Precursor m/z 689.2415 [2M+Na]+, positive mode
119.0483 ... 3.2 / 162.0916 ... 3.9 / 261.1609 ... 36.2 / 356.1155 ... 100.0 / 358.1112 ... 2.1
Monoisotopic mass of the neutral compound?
333.1259
Elemental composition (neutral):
C15H19N5O2S
Output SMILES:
O=C(NCC1CC1)C1CCCN(c2nnc(-c3ccon3)s2)C1
Which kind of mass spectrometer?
Bruker timsTOF Pro 2
CE:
60 eV
CCS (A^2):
247.9
